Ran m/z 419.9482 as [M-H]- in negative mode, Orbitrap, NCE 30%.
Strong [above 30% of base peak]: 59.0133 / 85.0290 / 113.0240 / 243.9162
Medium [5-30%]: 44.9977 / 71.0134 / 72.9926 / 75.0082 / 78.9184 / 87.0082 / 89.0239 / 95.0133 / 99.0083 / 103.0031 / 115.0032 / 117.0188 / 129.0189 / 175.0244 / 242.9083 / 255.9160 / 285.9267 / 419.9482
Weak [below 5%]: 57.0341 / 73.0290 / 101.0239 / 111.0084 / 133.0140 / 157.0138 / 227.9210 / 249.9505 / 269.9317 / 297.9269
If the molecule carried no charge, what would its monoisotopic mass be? 420.9564
Candidate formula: C14H13BrClNO7
Note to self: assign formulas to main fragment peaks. 243.9162 C8H4BrClNO-, 113.0240 C5H5O3-, 85.0290 C4H5O2-, 71.0134 C3H3O2-, 59.0133 C2H3O2-
List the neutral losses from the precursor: C6H8O6 (an anhydro-hexuronic acid) to 243.9162
Signature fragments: 113.0240 = hexuronic-acid or hexose ring fragment, 78.9184 = bromide, 59.0133 = acetate or sugar cross-ring ion
What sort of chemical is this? Organooxygen compounds / Carbohydrates and carbohydrate conjugates
Top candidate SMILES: O=C(O)C1OC(Oc2c[nH]c3ccc(Br)c(Cl)c23)C(O)C(O)C1O
